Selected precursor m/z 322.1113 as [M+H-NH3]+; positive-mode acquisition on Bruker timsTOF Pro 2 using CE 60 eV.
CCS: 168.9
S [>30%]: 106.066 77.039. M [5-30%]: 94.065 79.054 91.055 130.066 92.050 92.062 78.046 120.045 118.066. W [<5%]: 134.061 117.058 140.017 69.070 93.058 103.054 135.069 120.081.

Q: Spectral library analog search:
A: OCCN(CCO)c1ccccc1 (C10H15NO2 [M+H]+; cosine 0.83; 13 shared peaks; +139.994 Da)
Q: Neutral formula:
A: C16H22N2O4S
Q: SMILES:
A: O=C(N)CCN(C(=O)CS(=O)(=O)C1CCCC1)c1ccccc1
